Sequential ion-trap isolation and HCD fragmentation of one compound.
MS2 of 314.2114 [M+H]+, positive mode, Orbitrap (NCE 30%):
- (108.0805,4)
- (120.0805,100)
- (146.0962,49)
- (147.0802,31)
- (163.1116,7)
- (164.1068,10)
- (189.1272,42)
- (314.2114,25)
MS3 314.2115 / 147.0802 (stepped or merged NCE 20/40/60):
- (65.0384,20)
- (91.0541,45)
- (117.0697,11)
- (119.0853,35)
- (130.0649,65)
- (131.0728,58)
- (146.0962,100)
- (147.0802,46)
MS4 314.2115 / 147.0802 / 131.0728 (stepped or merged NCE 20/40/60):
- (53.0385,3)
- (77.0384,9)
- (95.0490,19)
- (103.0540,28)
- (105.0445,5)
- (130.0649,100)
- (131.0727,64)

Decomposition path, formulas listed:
C20H28NO2+, minus C10H17NO gives C10H11O+
Question: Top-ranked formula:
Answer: C20H27NO2
Question: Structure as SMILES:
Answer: Cc1ccc(NCC(O)COc2cc(C)ccc2C(C)C)cc1
